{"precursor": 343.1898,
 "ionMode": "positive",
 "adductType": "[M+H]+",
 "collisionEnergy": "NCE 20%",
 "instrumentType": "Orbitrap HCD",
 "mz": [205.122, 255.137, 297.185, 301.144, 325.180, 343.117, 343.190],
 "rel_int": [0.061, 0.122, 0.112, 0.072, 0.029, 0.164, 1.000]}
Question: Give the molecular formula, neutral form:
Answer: C21H26O4
Question: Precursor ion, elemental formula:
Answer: C21H27O4+
Question: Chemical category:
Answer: Steroids and steroid derivatives
Question: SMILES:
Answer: c1(OC)c(C(C)C)cc(O)c2c1CCC1C3=C(CCC21C)C(=O)OC3
Question: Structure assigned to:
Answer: Neotriptophenolide
Question: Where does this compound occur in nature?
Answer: Tripterygium wilfordii, Tripterygium hypoglaucum
